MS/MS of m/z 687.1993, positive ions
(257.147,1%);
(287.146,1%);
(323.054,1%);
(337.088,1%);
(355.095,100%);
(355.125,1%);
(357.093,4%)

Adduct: [2M+Na]+
Formula: C16H17ClN4O2
Instrument: Bruker timsTOF Pro 2
Collision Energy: 20/40/60 eV combined
Ccs: 244.5
